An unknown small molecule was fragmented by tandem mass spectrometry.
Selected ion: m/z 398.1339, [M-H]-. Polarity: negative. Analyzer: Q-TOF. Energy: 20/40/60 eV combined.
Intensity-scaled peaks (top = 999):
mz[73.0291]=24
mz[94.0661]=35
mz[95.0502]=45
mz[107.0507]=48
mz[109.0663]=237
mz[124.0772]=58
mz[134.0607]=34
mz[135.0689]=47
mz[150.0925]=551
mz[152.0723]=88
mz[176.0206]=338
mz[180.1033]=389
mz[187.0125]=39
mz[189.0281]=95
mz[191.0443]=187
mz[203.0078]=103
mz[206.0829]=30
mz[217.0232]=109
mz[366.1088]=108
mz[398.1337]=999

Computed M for [M-H]-: 398.1339 + 1.0073 = 399.1412
Candidate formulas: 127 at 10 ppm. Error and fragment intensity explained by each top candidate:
C13H18FN9O5 -0.8 ppm, 100%
C15H21F4N3O5 -1.4 ppm, 100%
C18H20F3N3O4 +1.5 ppm, 100%
C16H17N9O4 +2.1 ppm, 100%
C16H17N9O4 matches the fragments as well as C18H20F3N3O4; still, the formula is C18H20F3N3O4 (+1.5 ppm, RDBE 9).
My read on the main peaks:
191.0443 C7H6F3N2O-, loss of C11H13NO3
180.1033 C10H14NO2-, loss of C8H5F3N2O2
176.0206 C6H3F3N2O-, loss of C12H16NO3
150.0925 C9H12NO-, loss of C9H7F3N2O3
109.0663 C7H9O-, loss of C11H10F3N3O3
Each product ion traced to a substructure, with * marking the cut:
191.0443 *Nc1cnc(C(F)(F)F)cc1OC
180.1033 *N1CCOCC1c1ccc(CC)o1
176.0206 *Nc1cnc(C(F)(F)F)cc1O*
109.0663 *C(*)c1ccc(CC)o1
Structure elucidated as CCc1ccc(C2COCCN2C(=O)Nc2cnc(C(F)(F)F)cc2OC)o1; its formula is C18H20F3N3O4.
Note: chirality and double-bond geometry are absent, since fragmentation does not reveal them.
